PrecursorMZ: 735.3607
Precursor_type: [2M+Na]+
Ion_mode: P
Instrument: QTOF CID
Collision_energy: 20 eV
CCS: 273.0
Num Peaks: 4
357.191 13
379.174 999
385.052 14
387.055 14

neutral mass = 356.1848
formula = C19H24N4O3
